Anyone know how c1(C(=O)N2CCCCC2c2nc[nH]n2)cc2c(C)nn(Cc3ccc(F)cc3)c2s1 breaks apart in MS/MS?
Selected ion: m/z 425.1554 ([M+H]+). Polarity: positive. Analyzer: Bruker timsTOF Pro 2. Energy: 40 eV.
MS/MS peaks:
Ion m/z	abundance
109.045	53
136.087	8
179.093	15
247.071	2
273.050	100
275.048	7
